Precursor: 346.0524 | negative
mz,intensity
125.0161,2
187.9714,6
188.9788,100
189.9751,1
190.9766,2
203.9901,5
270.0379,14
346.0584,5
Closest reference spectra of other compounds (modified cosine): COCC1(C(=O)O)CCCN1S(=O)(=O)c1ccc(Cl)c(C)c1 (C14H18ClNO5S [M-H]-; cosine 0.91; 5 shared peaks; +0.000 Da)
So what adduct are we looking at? [M-H]-
Exact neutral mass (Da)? 347.0594
Identify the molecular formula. C14H18ClNO5S
Give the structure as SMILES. COCC1(C(=O)O)CCCN1S(=O)(=O)c1ccc(C)cc1Cl
Instrument: Bruker timsTOF Pro 2
Energy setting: 20 eV
Collision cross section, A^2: 188.8
